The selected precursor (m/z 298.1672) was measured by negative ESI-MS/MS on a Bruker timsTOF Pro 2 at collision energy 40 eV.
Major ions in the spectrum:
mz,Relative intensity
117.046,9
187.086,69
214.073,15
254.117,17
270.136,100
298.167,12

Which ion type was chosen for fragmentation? [M-H]-
Write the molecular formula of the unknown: C16H21N5O
Top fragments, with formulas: 270.136 C14H16N5O-; 254.117 C14H14N4O-; 214.073 C10H8N5O-
How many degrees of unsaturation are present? 9
SMILES: NCc1nc(-c2ccc(NC(=O)CCC3CCC3)cc2)n[nH]1
